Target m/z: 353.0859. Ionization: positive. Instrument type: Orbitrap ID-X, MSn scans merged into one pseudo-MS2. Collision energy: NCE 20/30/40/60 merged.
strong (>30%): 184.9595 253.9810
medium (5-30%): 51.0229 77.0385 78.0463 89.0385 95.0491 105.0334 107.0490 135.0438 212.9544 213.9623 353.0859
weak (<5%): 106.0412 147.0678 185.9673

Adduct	[M+H]+
Formula	C16H21BrN2O2
Fragments	253.9810 C10H9BrNO2+, 213.9623 C8H7BrO2+, 184.9595 C7H6BrO+, 107.0490 C7H7O+, 51.0229 C4H3+
Groups	methoxy, secondary amine, nitrile, benzene ring, aryl bromide
Smiles	COc1cc(CNC2CCCCC2)cc(Br)c1OCC#N
